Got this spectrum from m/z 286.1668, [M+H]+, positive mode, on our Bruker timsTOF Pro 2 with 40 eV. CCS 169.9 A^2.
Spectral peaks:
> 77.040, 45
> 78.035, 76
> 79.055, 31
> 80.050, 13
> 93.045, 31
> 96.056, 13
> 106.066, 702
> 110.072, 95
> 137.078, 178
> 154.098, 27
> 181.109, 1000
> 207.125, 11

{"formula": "C15H19N5O", "smiles": "C1COCCN1c1cc(NC(C)c2cccnc2)ncn1", "name": "6-(morpholin-4-yl)-N-[1-(pyridin-3-yl)ethyl]pyrimidin-4-amine"}
